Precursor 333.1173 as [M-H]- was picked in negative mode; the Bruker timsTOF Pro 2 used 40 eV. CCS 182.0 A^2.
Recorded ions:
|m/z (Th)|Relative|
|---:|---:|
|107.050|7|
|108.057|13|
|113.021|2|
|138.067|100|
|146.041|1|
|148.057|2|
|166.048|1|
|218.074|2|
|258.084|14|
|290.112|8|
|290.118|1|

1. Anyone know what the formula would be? C16H16F2N4O2
2. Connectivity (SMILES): COCc1cc(NC(=O)N2CCc3c(F)cc(F)cc3C2)ncn1
